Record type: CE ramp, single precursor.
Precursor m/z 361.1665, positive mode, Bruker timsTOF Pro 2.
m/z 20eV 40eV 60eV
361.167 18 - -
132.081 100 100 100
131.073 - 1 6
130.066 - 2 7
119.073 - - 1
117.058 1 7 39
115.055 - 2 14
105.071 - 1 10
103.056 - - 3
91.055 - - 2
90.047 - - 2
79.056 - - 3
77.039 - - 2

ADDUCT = [M+H]+
FRAGMENTS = 132.081 C9H10N+, 117.058 C8H7N+, 115.055 C9H7+, 105.071 C8H9+
FORMULA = C21H20N4O2
SMILES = Cc1cc(Oc2ncccn2)ccc1NC(=O)CN1CCc2ccccc21
